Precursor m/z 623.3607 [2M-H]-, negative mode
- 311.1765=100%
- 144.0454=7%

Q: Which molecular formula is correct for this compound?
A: C19H24N2O2
Q: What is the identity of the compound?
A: N-(3-cyclohexylpropyl)-1-oxo-1,2-dihydroisoquinoline-3-carboxamide
Q: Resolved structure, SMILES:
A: O=C(NCCCC1CCCCC1)c1cc2ccccc2c(=O)[nH]1
Q: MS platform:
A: Bruker timsTOF Pro 2
Q: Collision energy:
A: 40 eV
Q: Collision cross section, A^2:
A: 247.2
